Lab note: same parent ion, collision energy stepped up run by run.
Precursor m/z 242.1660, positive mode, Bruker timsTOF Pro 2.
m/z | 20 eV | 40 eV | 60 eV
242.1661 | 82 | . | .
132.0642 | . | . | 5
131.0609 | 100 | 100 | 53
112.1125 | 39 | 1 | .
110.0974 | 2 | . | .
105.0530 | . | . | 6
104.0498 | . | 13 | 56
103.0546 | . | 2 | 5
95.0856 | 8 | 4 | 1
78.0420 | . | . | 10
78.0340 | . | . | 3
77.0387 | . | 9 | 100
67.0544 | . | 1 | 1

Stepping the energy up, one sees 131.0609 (C8H7N2+) lose its lead to 77.0387 (C6H5+).
adduct	[M+H]+
formula	C15H19N3
smiles	c1ccc2c(CN3CCCC3C3CC3)n[nH]c2c1
name	3-[(2-cyclopropylpyrrolidin-1-yl)methyl]-1H-indazole
